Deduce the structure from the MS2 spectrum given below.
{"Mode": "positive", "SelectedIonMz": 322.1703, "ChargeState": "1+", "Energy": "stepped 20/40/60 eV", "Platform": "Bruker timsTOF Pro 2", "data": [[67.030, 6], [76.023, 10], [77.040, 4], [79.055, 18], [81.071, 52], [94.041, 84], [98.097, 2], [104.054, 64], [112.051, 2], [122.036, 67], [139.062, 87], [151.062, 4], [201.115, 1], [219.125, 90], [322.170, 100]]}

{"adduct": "[M+H]+", "formula": "C15H23N5OS", "smiles": "Nc1nccnc1C(=O)NCC1(N2CCSCC2)CCCC1", "name": "3-amino-N-{[1-(thiomorpholin-4-yl)cyclopentyl]methyl}pyrazine-2-carboxamide"}
